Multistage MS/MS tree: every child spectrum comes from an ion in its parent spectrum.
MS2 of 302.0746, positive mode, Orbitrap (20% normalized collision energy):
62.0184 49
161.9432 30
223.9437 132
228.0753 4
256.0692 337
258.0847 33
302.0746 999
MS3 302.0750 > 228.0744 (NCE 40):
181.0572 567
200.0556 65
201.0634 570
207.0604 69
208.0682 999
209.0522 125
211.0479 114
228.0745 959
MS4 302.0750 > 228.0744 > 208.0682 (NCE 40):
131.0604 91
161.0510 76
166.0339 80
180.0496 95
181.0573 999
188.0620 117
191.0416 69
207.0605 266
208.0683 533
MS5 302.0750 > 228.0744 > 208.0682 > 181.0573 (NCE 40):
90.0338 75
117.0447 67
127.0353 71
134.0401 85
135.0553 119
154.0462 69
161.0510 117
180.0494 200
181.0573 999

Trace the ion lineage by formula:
C12H11F3N3O3+ -(C2H2O3)-> C10H9F3N3+ -(FH)-> C10H8F2N3+ -(CHN)-> C9H7F2N2+
Question: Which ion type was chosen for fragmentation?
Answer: [M+H]+
Question: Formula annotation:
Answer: C12H10F3N3O3
Question: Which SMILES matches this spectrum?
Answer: CC(NC(=O)c1ccn2cc(C(F)(F)F)nc2c1)C(=O)O
